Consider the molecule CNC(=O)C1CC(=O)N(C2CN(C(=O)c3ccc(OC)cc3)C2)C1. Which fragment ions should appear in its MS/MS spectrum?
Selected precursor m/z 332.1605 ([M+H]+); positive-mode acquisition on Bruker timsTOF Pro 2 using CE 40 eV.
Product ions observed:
strong (>30%): 126.055 [C6H8NO2+] 135.045 [C8H7O2+] 199.108
medium (5-30%): 96.080 [C6H10N+] 140.068 140.072 [C7H10NO2+] 195.090 265.145
Ion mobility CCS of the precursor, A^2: 173.3
